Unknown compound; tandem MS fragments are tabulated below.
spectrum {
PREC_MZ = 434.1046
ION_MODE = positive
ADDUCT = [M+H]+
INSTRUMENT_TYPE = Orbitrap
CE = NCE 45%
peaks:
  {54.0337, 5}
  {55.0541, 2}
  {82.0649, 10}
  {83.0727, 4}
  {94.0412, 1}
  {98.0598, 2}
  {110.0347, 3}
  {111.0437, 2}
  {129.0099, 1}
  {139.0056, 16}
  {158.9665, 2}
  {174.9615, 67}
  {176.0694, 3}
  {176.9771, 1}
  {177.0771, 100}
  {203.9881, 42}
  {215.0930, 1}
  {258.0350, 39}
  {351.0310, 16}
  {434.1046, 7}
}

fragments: 258.0350 C11H13ClNO2S+, 203.9881 C7H7ClNO2S+, 177.0771 C8H9N4O+, 174.9615 C6H4ClO2S+, 82.0649 C5H8N+
formula: C19H20ClN5O3S
rdbe: 12
smiles: O=S(=O)(c1ccccc1Cl)N1CCC(COc2ccc3nnc(C4CC4)n3n2)C1
